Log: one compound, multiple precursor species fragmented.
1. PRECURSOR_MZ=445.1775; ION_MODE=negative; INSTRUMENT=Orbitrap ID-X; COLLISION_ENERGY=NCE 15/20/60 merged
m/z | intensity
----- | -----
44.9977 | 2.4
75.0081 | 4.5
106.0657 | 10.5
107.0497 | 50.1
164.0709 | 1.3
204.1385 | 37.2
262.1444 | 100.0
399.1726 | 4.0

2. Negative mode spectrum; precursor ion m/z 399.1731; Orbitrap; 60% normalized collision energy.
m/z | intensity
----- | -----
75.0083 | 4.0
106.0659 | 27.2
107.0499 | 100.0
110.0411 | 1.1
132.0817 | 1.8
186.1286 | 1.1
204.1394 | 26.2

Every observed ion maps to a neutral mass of 400.1793 from 445.1775 as [M+HCOO]-; 400.1804 from 399.1731 as [M-H]-.
- What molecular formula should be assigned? C22H25FN2O4
- Label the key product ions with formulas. from the [M+HCOO]- precursor, 399.1726 C22H24FN2O4-; 262.1444 C15H20NO3-; 204.1385 C13H18NO-; 107.0497 C7H7O-; 106.0657 C7H8N-
- SMILES: Cc1cccc(OCC(=O)NC2CCCC(OC(=O)Nc3ccc(F)cc3)C2)c1
